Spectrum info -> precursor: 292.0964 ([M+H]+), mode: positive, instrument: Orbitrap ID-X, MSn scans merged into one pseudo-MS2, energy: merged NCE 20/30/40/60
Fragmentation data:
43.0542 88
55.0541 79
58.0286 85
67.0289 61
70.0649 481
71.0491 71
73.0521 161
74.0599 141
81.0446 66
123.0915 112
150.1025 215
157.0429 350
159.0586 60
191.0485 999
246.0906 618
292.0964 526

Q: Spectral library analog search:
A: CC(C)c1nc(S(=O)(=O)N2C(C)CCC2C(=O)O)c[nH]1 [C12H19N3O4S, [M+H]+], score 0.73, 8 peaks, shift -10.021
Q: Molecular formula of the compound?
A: C10H17N3O5S
Q: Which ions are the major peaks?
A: 246.0906 C9H16N3O3S+, 157.0429 C6H9N2OS+, 74.0599 C3H8NO+, 73.0521 C3H7NO+, 43.0542 C3H7+
Q: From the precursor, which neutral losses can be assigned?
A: CH2O2 (formic acid (or H2O + CO)) to 246.0906
Q: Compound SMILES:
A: CC(C)c1ncc(S(=O)(=O)NC(COC)C(=O)O)[nH]1
